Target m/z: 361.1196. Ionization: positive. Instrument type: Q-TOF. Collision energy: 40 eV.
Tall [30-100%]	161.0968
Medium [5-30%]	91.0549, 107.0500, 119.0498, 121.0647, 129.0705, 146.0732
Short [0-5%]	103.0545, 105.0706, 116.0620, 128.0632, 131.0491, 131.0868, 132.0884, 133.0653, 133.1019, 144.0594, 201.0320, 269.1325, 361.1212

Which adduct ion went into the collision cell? [M+Na]+. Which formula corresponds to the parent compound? C16H22N2O4S. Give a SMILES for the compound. COc1ccc(C(NC(=O)CN2CCCS2(=O)=O)C2CC2)cc1.
